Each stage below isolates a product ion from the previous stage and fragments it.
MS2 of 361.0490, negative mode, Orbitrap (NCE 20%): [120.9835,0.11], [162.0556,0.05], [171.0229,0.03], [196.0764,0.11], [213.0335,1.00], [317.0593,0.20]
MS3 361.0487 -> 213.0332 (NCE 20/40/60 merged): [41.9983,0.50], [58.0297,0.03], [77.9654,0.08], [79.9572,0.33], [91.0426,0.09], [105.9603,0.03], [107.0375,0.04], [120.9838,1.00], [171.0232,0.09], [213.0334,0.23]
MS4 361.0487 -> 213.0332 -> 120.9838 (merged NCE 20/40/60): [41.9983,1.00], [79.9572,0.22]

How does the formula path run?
C16H13N2O6S- -(C8H4O3)-> C8H9N2O3S- -(C6H6N)-> C2H3NO3S-
Give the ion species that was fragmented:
[M-H]-
Composition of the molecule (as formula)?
C16H14N2O6S
Any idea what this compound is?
Phthalylsulfacetamide
Enter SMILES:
CC(=O)NS(=O)(=O)c1ccc(NC(=O)c2ccccc2C(=O)O)cc1
